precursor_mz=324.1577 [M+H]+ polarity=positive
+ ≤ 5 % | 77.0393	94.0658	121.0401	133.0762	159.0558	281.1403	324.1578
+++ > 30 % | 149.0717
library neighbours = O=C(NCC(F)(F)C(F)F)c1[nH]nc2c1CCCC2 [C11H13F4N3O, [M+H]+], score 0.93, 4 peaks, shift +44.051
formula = C16H17N7O
precursor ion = C16H18N7O+
smiles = Cn1nnnc1-c1cccc(NC(=O)c2[nH]nc3c2CCCC3)c1
instrument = Bruker timsTOF Pro 2
collision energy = stepped 20/40/60 eV
ccs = 184.9
